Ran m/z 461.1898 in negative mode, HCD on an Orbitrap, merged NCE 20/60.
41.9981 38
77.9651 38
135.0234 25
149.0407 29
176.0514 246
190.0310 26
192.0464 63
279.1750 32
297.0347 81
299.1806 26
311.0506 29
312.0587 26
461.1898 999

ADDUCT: [M-H]-
FORMULA: C24H31FN2O4S
FRAGMENTS: 192.0464 C10H7FNO2-, 176.0514 C10H7FNO-, 77.9651 NO2S-, 41.9981 CNO-
GROUPS: amide, sulfonamide, benzene ring, aryl fluoride
SMILES: O=C(NS(=O)(=O)N1CCC1)c1cc(C2CC2)c(OCC23CC4CC(CC(C4)C2)C3)cc1F
